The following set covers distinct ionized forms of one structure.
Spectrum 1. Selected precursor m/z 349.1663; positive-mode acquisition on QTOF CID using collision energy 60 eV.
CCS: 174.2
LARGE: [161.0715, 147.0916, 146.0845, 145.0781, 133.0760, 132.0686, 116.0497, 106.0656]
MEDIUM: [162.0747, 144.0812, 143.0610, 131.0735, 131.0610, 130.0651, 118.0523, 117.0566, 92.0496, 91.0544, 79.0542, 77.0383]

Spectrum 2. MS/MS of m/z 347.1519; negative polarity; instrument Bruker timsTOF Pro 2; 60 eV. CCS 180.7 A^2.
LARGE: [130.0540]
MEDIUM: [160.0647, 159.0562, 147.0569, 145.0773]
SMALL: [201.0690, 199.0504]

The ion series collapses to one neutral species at 348.1590 from 349.1663 as [M+H]+; 348.1592 from 347.1519 as [M-H]-.
Neutral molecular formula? C20H20N4O2. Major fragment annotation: from the [M-H]- precursor, 160.0647 C9H8N2O-, 159.0562 C9H7N2O-, 147.0569 C8H7N2O-, 145.0773 C9H9N2-, 130.0540 C8H6N2-. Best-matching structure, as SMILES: c1(C#N)c(C)c(CCC(=O)Nc2ccc3ccn(C)c3c2)c(C)[nH]c1=O.
